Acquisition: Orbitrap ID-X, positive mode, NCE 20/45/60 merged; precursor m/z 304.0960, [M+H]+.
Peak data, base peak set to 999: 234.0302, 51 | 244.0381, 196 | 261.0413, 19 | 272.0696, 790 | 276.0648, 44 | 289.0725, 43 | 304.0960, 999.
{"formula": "C14H14ClN5O", "groups": "methoxy; aniline nitrogen; benzene ring; imidazole; pyrimidine; aryl chloride", "smiles": "CCn1cnc2c(Nc3cc(Cl)ccc3OC)ncnc21"}
